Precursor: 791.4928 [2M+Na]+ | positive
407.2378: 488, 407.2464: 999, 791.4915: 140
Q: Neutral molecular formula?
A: C22H32N4O2
Q: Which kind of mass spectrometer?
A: Bruker timsTOF Pro 2
Q: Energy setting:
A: 20 eV
Q: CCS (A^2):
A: 278.6
